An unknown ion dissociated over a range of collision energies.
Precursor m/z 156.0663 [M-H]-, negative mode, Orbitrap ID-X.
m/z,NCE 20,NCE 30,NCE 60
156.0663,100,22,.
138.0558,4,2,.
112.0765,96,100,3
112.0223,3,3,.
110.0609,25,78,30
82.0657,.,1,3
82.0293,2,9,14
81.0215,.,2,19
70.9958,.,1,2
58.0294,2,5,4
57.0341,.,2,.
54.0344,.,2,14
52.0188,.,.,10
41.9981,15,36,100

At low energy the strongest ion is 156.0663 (C7H10NO3-), but at high energy 41.9981 (CNO-) outgrows it.
1. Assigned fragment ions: 112.0765 C6H10NO-; 110.0609 C6H8NO-; 82.0293 C4H4NO-; 81.0215 C4H3NO-; 54.0344 C3H4N-; 41.9981 CNO-
2. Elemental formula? C7H11NO3
3. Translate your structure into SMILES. O=C(O)CCC1CCC(=O)N1
4. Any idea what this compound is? 3-(5-oxopyrrolidin-2-yl)propanoic acid
